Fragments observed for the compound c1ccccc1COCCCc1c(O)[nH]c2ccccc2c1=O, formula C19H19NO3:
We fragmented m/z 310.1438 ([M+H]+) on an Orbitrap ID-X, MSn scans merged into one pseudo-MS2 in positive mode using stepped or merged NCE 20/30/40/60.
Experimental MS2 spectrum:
> 30 %: 174.0550 [C10H8NO2+]; 202.0862 [C12H12NO2+]. 5–30 %: 55.0178 [C3H3O+]; 65.0384; 77.0385 [C6H5+]; 91.0540 [C7H7+]; 92.0494; 120.0443.
